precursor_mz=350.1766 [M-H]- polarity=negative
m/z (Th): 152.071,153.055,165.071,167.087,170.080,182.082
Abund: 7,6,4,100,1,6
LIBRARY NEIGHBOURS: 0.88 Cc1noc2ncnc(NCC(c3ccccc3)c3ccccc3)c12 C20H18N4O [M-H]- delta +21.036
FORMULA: C22H25NO3
GROUPS: carboxylic acid; amide; benzene ring
NAME: 4-[(2,2-diphenylethyl)carbamoyl]cyclohexane-1-carboxylic acid
SMILES: C(=O)(NCC(c1ccccc1)c1ccccc1)C1CCC(C(=O)O)CC1
INSTRUMENT: Bruker timsTOF Pro 2
COLLISION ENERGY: 40 eV
CCS: 198.8
